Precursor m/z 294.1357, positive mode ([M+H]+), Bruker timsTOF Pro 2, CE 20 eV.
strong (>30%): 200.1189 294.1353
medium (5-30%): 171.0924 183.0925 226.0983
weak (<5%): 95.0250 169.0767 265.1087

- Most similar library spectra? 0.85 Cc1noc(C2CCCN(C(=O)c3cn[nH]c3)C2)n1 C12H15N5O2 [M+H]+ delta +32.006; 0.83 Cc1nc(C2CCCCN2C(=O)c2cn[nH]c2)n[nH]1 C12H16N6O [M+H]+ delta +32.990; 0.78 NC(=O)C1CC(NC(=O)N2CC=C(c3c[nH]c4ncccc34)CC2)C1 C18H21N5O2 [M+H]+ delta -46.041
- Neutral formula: C16H15N5O
- How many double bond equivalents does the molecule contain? 12
- Structure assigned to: 2-[1-(1H-pyrazole-4-carbonyl)pyrrolidin-3-yl]-1,8-naphthyridine
- Please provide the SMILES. O=C(c1cn[nH]c1)N1CCC(c2ccc3cccnc3n2)C1
